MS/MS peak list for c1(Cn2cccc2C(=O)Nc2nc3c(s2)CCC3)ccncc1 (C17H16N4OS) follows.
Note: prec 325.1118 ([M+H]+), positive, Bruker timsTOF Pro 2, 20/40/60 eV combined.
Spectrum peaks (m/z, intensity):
strong (above 30% of base peak):
185.072, 325.112
medium (5-30%):
92.051, 130.066, 156.069, 157.077, 167.028, 184.064
weak (below 5%):
141.049, 158.061, 159.093
Collision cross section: 180.5
